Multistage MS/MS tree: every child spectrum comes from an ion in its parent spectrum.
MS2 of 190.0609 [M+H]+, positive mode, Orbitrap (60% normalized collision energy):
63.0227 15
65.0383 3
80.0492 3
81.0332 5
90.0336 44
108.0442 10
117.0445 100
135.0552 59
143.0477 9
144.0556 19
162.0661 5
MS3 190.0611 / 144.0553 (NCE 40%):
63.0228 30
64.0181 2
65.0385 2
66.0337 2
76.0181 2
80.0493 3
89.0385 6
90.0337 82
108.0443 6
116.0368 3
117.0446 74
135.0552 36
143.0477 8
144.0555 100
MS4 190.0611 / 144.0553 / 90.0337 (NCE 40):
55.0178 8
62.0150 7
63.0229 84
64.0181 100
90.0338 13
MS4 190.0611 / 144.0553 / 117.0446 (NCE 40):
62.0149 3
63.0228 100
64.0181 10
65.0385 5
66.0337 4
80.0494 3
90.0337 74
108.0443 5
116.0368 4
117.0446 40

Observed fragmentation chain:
C9H8N3O2+, minus CH2O2 gives C8H6N3+, minus C2H2N2 gives C6H4N+
C9H8N3O2+, minus CH2O2 gives C8H6N3+, minus CHN gives C7H5N2+
Question: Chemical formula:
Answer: C9H7N3O2
Question: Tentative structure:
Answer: O=C(O)c1cccc(-n2cccn2)n1
